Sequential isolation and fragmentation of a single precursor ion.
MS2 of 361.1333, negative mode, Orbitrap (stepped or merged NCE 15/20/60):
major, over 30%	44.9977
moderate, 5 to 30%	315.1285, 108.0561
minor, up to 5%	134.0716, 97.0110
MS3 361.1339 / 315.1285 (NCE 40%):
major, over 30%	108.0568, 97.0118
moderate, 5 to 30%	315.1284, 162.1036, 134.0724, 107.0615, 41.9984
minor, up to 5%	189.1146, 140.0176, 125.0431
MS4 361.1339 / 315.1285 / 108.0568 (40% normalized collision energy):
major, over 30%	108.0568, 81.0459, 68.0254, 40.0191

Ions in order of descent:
C17H21N4O3S-, minus CH2O2 gives C16H19N4OS-, minus C11H13NOS gives C5H6N3-
Identify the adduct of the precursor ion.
[M+HCOO]-
Neutral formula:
C16H20N4OS
Proposed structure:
Cc1csc(C(=O)N2CCC(Nc3cc(C)ncn3)CC2)c1
